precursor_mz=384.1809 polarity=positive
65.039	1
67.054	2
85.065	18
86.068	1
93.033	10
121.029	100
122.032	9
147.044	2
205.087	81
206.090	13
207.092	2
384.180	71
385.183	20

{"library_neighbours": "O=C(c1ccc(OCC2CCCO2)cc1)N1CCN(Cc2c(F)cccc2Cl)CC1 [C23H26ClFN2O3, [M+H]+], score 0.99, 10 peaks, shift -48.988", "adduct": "[M+H]+", "formula": "C22H25NO5", "fragments": "205.087 C12H13O3+; 121.029 C7H5O2+; 93.033 C6H5O+; 85.065 C5H9O+", "smiles": "CN(CC1COc2ccccc2O1)C(=O)c1ccc(OCC2CCCO2)cc1", "instrument": "Bruker timsTOF Pro 2", "collision_energy": "stepped 20/40/60 eV", "ccs": "197.0"}
